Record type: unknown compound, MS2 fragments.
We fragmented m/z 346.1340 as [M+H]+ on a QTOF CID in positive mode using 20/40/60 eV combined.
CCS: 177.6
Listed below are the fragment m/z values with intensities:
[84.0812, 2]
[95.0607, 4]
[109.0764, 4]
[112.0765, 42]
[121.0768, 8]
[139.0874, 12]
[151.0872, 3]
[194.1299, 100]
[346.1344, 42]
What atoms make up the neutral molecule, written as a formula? C16H19N5O2S. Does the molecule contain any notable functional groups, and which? tertiary amine, morpholine, thiophene, pyrazole. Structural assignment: Cc1cnn(CC2CN(Cc3nc(-c4cccs4)no3)CCO2)c1. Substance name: 2-[(4-methyl-1H-pyrazol-1-yl)methyl]-4-{[3-(thiophen-2-yl)-1,2,4-oxadiazol-5-yl]methyl}morpholine.
